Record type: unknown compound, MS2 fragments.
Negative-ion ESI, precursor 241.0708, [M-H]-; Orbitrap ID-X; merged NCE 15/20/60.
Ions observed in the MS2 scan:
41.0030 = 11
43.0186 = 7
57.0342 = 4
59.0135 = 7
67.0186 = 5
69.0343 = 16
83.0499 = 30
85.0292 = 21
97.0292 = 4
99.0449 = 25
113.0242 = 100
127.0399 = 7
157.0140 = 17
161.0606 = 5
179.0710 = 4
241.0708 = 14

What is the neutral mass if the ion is [M-H]-? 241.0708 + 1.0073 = 242.0781 Da.
8 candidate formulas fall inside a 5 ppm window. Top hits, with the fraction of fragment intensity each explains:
C12H15FO2S +1.6 ppm, 51%
C9H16F2O3S -3.1 ppm, 98%
C11H14O6 -4.0 ppm, 100%
Alternative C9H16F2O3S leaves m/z 161.0606 unexplained; C11H14O6 annotates it as C10H9O2-.
Scoring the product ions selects C11H14O6 (mass error -4.0 ppm, RDBE 5).
Fragment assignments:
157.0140 C6H5O5-, loss of C5H8O
113.0242 C5H5O3-, loss of C6H8O3
99.0449 C5H7O2-, loss of C6H6O4
85.0292 C4H5O2-, loss of C7H8O4
83.0499 C5H7O-, loss of C6H6O5
69.0343 C4H5O-, loss of C7H8O5
41.0030 C2HO-, loss of C9H12O5
Candidate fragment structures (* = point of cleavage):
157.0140 *OC1=C(C(*)O)C(=O)OC1(C)O
113.0242 *C1=C(*)C(C)(O)OC1=O
99.0449 *OC(C=CC)C(*)O
83.0499 *C(O)C(*)C=CC
Which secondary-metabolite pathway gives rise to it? Polyketides; Cyclic polyketides
Matched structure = Massarilactone D, C11H14O6, CC=CC1OC2=C(C(=O)OC2(C)O)C(O)C1O
